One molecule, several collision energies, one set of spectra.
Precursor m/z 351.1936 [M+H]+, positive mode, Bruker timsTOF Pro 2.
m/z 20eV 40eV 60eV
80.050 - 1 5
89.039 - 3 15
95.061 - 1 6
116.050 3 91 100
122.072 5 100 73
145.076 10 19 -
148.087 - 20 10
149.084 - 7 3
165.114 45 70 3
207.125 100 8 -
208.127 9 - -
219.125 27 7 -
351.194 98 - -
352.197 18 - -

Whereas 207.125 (C10H15N4O+) is the most intense fragment under gentle conditions, 116.050 (C8H6N+) prevails under harsh ones.
Fragments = 219.125 C11H15N4O+, 207.125 C10H15N4O+, 165.114 C8H13N4+, 148.087 C8H10N3+, 145.076 C9H9N2+, 122.072 C6H8N3+, 116.050 C8H6N+, 89.039 C7H5+
Formula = C19H22N6O
Smiles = N#Cc1ccc(CNCCC(=O)N2CCN(c3ncccn3)CC2)cc1
